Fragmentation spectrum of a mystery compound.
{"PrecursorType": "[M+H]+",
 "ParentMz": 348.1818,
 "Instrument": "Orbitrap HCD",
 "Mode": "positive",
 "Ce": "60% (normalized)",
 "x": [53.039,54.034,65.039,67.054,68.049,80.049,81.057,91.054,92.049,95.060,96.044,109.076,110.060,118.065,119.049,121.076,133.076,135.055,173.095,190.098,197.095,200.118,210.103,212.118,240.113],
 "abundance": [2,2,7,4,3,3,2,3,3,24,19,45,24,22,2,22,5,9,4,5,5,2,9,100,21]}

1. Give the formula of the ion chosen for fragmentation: C20H22N5O+
2. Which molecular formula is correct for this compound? C20H21N5O
3. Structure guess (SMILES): Cc1cccc(-c2nnc3n2CC(C(=O)Nc2cc(C)ccn2)CC3)c1
